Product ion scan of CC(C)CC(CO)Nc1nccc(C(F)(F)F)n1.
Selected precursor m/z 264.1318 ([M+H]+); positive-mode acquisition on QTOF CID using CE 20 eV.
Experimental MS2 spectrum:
strong (>30%): 164.044 264.133
medium (5-30%): 246.122 176.043 83.086 190.059
weak (<5%): 144.038
CCS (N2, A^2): 158.1
